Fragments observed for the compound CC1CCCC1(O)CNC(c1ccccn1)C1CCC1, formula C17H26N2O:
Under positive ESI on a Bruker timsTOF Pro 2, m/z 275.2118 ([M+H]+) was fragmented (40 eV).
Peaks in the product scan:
high, 30-100%: m/z 117.0578, 118.0655, 131.0734, 146.0971
mid, 5-30%: m/z 80.0499, 130.0656, 144.0813
low, 0-5%: m/z 79.0546, 91.0548, 92.0498, 95.0860
CCS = 167.5
